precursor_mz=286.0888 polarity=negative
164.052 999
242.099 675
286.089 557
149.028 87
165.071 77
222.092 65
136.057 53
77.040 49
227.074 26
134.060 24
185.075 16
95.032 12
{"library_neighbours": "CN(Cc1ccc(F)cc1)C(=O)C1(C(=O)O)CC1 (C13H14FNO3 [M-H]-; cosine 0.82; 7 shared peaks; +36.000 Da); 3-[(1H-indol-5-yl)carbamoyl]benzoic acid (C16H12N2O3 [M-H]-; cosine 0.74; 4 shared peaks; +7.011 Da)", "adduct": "[M-H]-", "candidate_formulas": "C16H14FNO3 (+1.1 ppm), C9H22NO5PS (+1.6 ppm), C13H15F2NO4 (-2.9 ppm), C14H14ClN5 (+8.0 ppm); 35 CHNOPSFCl formulas within 10 ppm", "formula": "C16H14FNO3", "fragments": "242.099 C15H13FNO-, 222.092 C15H12NO-, 164.052 C9H7FNO-, 149.028 C8H4FNO-, 136.057 C8H7FN-, 77.040 C6H5-", "smiles": "CN(Cc1ccc(F)cc1)C(=O)c1cccc(C(=O)O)c1", "name": "3-{[(4-fluorophenyl)methyl](methyl)carbamoyl}benzoic acid", "instrument": "Bruker timsTOF Pro 2", "collision_energy": "20 eV", "ccs": "170.8"}
